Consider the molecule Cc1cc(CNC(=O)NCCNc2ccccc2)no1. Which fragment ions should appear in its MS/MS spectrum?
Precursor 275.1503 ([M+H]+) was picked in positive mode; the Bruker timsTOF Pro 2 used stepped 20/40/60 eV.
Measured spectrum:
strong (>30%): 182.0933 120.0817 163.0876 113.0717
medium (5-30%): 137.1082 118.0661 99.0562 96.0450 77.0394
weak (<5%): 103.0546 91.0548 93.0577 84.0449
Collision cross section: 164.1
